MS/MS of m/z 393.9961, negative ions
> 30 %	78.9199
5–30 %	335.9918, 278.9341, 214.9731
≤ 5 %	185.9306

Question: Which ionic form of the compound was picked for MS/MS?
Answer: [M-H]-
Question: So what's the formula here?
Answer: C13H18BrNO6S
Question: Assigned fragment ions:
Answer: 335.9918 C11H15BrNO4S-, 278.9341 C8H8BrO4S-, 78.9199 Br-
Question: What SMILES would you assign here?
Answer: COc1cc(S(=O)(=O)N(CC(=O)O)C(C)C)c(OC)cc1Br
Question: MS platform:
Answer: Bruker timsTOF Pro 2
Question: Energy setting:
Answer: 40 eV
Question: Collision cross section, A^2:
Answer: 177.6
